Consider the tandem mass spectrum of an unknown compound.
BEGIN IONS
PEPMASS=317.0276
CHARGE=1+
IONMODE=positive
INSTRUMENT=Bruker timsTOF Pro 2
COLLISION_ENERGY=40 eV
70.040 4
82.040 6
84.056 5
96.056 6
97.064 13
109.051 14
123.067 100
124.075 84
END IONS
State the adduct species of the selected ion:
[M+H]+
What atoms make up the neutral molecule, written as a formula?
C11H10ClFN4O2S
Translate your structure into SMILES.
O=S(=O)(c1cc(F)ccc1Cl)N1CCCn2ncnc21
